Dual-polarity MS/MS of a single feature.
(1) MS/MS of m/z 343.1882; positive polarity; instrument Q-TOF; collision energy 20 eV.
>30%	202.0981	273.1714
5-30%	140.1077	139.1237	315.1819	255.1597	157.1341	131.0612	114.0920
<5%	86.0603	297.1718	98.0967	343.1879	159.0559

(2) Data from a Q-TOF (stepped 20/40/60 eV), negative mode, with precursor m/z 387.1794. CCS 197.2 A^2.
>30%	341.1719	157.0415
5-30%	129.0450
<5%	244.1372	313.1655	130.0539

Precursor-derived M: 342.1809 from 343.1882 as [M+H]+; 342.1812 from 387.1794 as [M+HCOO]-.
Based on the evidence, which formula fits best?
C17H22N6O2
Which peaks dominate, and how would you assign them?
from the [M+HCOO]- precursor, 341.1719 C17H21N6O2-, 129.0450 C8H5N2-
Enter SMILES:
CC(=O)N1CCN(C(=O)Cc2ccc(-n3cnnn3)cc2)C(C)(C)C1
